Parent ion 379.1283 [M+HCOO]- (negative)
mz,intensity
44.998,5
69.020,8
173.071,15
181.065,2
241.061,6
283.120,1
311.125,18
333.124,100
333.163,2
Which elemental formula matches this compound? C20H18N2O3
Main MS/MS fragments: 333.124 C20H17N2O3-, 241.061 C13H9N2O3-, 173.071 C10H9N2O-
From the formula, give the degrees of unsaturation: 13
MS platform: Orbitrap ID-X
Collision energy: NCE 20
